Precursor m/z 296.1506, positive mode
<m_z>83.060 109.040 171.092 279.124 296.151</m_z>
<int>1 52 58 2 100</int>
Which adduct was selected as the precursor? [M+H]+
Exact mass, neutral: 295.1433
What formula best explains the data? C16H17N5O
Any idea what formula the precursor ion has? C16H18N5O+
Determine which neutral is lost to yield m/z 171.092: C5H7N3O
Number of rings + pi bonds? 11
Structure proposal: Cn1nccc1C(=O)NCCc1cnn(-c2ccccc2)c1
Instrument: Orbitrap ID-X
CE: NCE 20%
